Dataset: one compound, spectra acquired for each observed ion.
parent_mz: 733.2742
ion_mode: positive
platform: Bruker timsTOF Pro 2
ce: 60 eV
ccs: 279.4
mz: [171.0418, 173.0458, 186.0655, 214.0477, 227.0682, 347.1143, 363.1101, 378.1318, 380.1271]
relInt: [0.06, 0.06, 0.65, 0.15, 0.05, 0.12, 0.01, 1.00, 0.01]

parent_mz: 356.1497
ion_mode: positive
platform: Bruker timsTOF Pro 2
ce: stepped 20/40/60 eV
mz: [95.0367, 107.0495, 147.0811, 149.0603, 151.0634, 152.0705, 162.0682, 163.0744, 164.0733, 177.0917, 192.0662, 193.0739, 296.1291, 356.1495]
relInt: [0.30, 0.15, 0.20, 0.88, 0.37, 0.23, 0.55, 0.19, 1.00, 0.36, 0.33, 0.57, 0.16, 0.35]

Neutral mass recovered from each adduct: 355.1425 from 733.2742 as [2M+Na]+, 355.1424 from 356.1497 as [M+H]+.
- State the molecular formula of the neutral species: C20H21NO5
- Interpreted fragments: from the [2M+Na]+ precursor, 378.1318 C20H21NNaO5+, 227.0682 C12H12NaO3+, 214.0477 C10H9NNaO3+, 186.0655 C10H11NaO2+, 171.0418 C9H8NaO2+
- Identify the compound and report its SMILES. CC=Cc1ccc(OCC(=O)Nc2ccc3c(c2)OCCO3)c(OC)c1
